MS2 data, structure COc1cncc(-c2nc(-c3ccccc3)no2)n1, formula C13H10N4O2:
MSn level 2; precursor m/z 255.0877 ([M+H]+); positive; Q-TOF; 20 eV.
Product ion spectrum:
255.0881=100%;
227.0934=7%;
212.0798=2%;
184.0865=4%;
162.0301=3%;
145.0404=3%;
137.0351=13%;
134.0352=5%;
127.0506=2%;
110.0476=34%;
109.0400=84%;
81.0453=3%
Collision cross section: 164.1
